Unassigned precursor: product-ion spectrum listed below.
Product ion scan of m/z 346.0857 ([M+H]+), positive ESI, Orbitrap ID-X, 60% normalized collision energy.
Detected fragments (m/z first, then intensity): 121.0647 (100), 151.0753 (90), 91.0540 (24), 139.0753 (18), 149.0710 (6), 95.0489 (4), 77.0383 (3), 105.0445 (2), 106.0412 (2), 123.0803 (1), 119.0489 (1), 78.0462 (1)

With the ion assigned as [M+H]+, the free molecule has mass 346.0857 - 1.0073 = 345.0784.
Got 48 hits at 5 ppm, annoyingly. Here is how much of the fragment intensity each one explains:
C16H15N3O4S +0.3 ppm, 100%
C14H9F2N7O2 -0.5 ppm, 100%
C13H13F2N3O6 +3.4 ppm, 100%
Fragments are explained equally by C16H15N3O4S and C14H9F2N7O2; identified formula C16H15N3O4S (+0.3 ppm, RDBE 11).
Fragment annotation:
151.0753 C9H11O2+, loss of C7H5N3O2S
139.0753 C8H11O2+, loss of C8H5N3O2S
121.0647 C8H9O+, loss of C8H7N3O3S; methoxybenzyl
95.0489 C6H7O+, loss of C10H9N3O3S
91.0540 C7H7+, loss of C9H9N3O4S; benzyl/tropylium
Fragment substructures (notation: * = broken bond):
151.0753 *Cc1ccc(OC)cc1OC
139.0753 *c1ccc(OC)cc1OC
These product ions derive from c1sc2c(NCc3ccc(OC)cc3OC)ncnc2c1C(=O)O, molecular formula C16H15N3O4S.
